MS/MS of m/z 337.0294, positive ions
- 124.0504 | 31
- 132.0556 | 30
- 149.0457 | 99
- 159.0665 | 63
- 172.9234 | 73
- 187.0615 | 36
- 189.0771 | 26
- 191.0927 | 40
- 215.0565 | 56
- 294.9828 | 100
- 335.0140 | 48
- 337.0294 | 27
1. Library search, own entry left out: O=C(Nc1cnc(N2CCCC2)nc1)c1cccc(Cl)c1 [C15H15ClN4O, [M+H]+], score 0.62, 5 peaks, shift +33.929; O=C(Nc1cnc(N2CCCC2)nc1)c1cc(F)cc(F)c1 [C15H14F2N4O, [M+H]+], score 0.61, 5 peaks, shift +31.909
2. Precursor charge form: [M+H]+
3. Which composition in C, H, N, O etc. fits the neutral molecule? C13H13BrN4O2
4. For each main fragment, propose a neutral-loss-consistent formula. 294.9828 C10H8BrN4O2+, 215.0565 C10H7N4O2+, 191.0927 C9H11N4O+, 187.0615 C9H7N4O+, 172.9234 C5H2BrO2+, 159.0665 C8H7N4+, 149.0457 C6H5N4O+, 124.0504 C5H6N3O+
5. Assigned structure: C1CCN(c2ncc(NC(=O)c3ccc(Br)o3)cn2)C1
6. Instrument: Orbitrap ID-X
7. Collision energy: NCE 60
